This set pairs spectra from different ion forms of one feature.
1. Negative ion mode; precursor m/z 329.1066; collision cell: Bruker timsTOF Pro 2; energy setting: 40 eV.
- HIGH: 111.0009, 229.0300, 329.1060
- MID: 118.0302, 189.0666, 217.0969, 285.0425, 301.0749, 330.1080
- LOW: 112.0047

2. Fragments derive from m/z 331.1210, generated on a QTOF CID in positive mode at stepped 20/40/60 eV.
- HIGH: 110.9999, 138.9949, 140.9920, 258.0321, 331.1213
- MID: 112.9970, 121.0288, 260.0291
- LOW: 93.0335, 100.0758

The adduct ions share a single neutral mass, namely 330.1139 from 329.1066 as [M-H]-; 330.1137 from 331.1210 as [M+H]+.
1. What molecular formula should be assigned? C18H19ClN2O2
2. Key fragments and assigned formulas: from the [M+H]+ precursor, 258.0321 C14H9ClNO2+, 138.9949 C7H4ClO+, 110.9999 C6H4Cl+, 100.0758 C5H10NO+
3. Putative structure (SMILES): CCN(CC)C(=O)c1ccc(NC(=O)c2ccc(Cl)cc2)cc1
4. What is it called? 4-(4-chlorobenzamido)-N,N-diethylbenzamide
